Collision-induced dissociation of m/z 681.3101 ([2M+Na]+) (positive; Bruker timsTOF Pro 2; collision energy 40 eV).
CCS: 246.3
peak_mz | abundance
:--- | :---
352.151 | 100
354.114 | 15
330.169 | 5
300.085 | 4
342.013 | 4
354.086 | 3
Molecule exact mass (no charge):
329.1603
What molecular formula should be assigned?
C17H22F3NO2
RDBE:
6
